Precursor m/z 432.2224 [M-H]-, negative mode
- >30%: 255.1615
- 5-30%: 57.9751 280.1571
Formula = C25H31N5S
Fragments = 255.1615 C15H19N4-; 57.9751 CNS-
Groups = tertiary amine, aniline nitrogen, benzene ring, pyridine, piperazine
Smiles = Cc1cccc(CCNC(=S)Nc2ccc3nc(N4CCN(C)CC4)cc(C)c3c2)c1
Name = 3-[4-METHYL-2-(4-METHYLPIPERAZIN-1-YL)QUINOLIN-6-YL]-1-[2-(3-METHYLPHENYL)ETHYL]THIOUREA
Instrument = Orbitrap ID-X
Collision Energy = 30% (normalized)
